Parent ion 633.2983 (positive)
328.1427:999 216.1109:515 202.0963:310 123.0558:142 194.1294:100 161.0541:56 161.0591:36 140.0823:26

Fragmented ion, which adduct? [2M+Na]+
Empirical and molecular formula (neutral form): C16H20FN3O2
Predicted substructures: amide, benzene ring, pyrazole, aryl fluoride
Structure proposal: CCC(CNC(=O)c1cc(C)n(C)n1)Oc1ccccc1F
Instrument: Bruker timsTOF Pro 2
CE: 60 eV
Collision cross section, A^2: 255.5
